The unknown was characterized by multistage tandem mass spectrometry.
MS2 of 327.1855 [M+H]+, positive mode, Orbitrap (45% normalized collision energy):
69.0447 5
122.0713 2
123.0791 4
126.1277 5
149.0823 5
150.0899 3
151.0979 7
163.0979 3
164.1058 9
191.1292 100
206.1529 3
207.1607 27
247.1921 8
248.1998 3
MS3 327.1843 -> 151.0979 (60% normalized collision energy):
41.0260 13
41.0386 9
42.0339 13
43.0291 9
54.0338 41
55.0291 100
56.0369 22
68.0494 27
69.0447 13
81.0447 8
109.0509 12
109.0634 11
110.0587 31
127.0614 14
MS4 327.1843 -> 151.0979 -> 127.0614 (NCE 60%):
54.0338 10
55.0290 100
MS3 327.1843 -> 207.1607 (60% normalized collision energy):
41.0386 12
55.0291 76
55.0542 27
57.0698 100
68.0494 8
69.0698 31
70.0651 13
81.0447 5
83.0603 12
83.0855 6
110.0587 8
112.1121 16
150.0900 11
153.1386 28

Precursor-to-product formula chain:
C15H27N4O2S+ -(C8H16O2S)-> C7H11N4+
C15H27N4O2S+ -(C4H8O2S)-> C11H19N4+
formula	C15H26N4O2S
smiles	C=CCn1c(CS(C)(=O)=O)nnc1N1CCC(C(C)(C)C)C1
